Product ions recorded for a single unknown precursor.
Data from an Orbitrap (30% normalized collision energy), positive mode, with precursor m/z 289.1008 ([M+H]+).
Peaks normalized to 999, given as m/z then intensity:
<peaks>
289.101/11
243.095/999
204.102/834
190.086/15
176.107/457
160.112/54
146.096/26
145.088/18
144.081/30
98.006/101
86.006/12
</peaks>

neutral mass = 288.0932
precursor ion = C15H17N2O2S+
fragments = 243.095 C14H15N2S+; 204.102 C12H14NO2+; 176.107 C11H14NO+
neutral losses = CH2O2 (formic acid (or H2O + CO)) to 243.095
formula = C15H16N2O2S
rdbe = 9
groups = carboxylic acid, tertiary amine, benzene ring, thiazole
smiles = Cc1cccc2c1CCN(Cc1nccs1)C2C(=O)O
